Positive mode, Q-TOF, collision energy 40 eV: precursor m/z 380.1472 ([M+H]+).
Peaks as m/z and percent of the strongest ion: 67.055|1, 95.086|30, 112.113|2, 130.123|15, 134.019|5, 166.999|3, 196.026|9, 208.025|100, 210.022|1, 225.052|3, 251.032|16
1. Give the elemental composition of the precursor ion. C18H26N3O2S2+
2. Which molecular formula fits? C18H25N3O2S2
3. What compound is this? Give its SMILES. Cc1nc(-c2ccc(CCNC(=O)NC3CCCCC3CO)s2)cs1
